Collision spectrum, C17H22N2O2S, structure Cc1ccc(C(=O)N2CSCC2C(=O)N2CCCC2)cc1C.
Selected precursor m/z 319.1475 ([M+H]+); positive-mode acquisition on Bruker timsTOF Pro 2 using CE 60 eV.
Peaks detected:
MAJOR (over 30%) at m/z 105.071.
MODERATE (5 to 30%) at m/z 133.066	77.039	79.056	103.055	79.053	133.069	125.016.
MINOR (up to 5%) at m/z 72.081	126.036	136.079.
